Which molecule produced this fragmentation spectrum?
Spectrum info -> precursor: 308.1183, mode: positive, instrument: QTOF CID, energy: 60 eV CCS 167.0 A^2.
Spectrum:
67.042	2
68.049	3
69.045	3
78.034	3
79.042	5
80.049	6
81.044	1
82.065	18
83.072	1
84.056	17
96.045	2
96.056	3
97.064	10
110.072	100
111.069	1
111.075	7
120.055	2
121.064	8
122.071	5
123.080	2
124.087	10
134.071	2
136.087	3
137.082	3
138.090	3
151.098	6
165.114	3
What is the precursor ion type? [M+H]+. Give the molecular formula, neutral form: C13H17N5O2S. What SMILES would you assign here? Cc1nc(C2CCN(S(=O)(=O)c3cccnc3)CC2)n[nH]1.
